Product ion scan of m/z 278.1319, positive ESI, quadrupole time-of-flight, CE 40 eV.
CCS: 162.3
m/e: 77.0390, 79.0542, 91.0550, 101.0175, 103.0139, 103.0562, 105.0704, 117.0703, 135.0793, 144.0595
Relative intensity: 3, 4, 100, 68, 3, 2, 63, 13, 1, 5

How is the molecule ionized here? [M+H]+
What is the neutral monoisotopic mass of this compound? 277.1249
Candidate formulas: C14H19N3OS (-0.9 ppm), C11H20FN3O2S (-5.1 ppm), C9H14F3N7 (-6.0 ppm), C6H18ClF2N7O (+6.1 ppm), C11H20ClF4N (+9.3 ppm); 19 CHNOPSFCl formulas within 10 ppm
Give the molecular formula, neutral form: C14H19N3OS
Fragment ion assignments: 144.0595 C5H10N3S+; 117.0703 C9H9+; 105.0704 C8H9+; 101.0175 C3H5N2S+; 91.0550 C7H7+; 79.0542 C6H7+
Diagnostic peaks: 91.0550 = benzyl/tropylium; 77.0390 = phenyl
Connectivity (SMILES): C(c1nnc(C)s1)N(C)C(CCO)c1ccccc1
